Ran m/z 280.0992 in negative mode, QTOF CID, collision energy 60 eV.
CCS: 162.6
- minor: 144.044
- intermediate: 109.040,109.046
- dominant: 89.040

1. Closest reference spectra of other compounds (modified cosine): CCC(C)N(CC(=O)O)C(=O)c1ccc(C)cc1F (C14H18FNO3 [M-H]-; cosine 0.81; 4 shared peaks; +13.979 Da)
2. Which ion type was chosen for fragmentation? [M-H]-
3. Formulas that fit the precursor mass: C14H16FNO4 (+0.5 ppm), C7H13F2N7O3 (+6.0 ppm), C5H15F4N7S (+6.8 ppm), C12H13F2N5O (-8.3 ppm); 26 CHNOPSFCl formulas within 10 ppm
4. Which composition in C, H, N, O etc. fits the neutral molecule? C14H16FNO4
5. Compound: 4-(2-fluoro-5-methylbenzoyl)-2-methylmorpholine-2-carboxylic acid
6. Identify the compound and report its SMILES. Cc1ccc(F)c(C(=O)N2CCOC(C)(C(=O)O)C2)c1
